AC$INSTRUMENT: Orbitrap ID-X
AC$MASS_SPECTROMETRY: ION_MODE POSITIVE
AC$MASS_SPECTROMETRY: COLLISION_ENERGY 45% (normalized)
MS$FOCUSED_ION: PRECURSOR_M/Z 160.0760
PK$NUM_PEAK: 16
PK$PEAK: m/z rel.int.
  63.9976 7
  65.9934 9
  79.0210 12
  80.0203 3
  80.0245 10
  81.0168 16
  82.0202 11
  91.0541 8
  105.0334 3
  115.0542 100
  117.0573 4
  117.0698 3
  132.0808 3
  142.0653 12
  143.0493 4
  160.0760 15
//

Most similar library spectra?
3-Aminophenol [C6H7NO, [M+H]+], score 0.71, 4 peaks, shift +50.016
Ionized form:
[M+H]+
Exact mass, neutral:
159.0684
Formula:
C10H9NO
Main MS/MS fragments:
143.0493 C10H7O+, 142.0653 C10H8N+, 132.0808 C9H10N+, 117.0698 C9H9+, 117.0573 C8H7N+, 115.0542 C9H7+, 105.0334 C7H5O+, 91.0541 C7H7+
What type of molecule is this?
Benzenoids > Indanes > Indanones
Tentative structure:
NC=C1Cc2ccccc2C1=O
Name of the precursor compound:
Drinidene
